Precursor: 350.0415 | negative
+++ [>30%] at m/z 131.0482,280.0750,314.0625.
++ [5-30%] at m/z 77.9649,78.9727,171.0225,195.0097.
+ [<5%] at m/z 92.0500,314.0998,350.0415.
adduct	[M+Cl]-
formula	C12H17N3O3S2
rdbe	6
smiles	NS(=O)(=O)c1ccc(NC(=S)NCC2CCCO2)cc1
instrument	Orbitrap ID-X
collision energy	stepped or merged NCE 15/20/60
